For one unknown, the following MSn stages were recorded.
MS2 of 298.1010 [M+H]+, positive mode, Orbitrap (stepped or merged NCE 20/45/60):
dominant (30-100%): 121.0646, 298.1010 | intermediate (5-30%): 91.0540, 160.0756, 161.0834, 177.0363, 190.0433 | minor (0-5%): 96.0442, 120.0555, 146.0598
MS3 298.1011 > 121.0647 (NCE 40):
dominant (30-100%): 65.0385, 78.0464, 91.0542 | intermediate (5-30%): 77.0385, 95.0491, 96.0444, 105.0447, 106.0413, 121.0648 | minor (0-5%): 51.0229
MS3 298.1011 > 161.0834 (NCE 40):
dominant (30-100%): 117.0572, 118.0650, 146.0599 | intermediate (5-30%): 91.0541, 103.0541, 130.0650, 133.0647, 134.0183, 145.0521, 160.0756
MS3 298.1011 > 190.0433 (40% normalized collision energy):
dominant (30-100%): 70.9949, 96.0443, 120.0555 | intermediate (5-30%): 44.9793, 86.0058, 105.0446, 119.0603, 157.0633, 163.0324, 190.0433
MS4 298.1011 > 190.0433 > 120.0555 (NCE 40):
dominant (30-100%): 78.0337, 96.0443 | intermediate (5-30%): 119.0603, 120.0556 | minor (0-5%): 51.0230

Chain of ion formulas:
C16H16N3OS+ -(C8H7N3S)-> C8H9O+
C16H16N3OS+ -(C7H8O)-> C9H8N3S+
{"formula": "C16H15N3OS", "smiles": "COc1cccc(Cc2csc(Nc3ccccn3)n2)c1"}
